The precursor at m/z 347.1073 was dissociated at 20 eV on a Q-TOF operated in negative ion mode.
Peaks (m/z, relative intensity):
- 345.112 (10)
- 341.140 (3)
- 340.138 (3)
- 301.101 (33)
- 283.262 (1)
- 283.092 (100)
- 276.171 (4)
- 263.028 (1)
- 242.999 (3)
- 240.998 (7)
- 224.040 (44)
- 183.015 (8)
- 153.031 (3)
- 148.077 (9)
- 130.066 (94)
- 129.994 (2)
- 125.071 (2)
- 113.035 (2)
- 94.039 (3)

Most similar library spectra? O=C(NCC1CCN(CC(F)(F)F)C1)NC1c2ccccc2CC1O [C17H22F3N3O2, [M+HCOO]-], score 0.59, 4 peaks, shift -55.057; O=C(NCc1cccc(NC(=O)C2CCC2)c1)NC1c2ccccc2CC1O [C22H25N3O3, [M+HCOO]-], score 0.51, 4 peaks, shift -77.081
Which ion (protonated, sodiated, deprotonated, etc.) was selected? [M+HCOO]-
Mass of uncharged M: 302.1089
What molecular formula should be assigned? C16H18N2O2S
Formula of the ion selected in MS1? C17H19N2O4S-
Write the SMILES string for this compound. CC(NC(=O)NC1c2ccccc2CC1O)c1cccs1
